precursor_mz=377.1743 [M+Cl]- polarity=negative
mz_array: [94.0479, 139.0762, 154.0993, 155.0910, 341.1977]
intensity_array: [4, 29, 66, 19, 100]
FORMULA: C19H26N4O2
FRAGMENTS: 341.1977 C19H25N4O2-; 154.0993 C7H12N3O-
SMILES: c1ccc2c(c1)CC(C)(CNC(=O)Nc1cc(CCOC)nn1C)C2
INSTRUMENT: Bruker timsTOF Pro 2
COLLISION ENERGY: 20/40/60 eV combined
CCS: 204.1
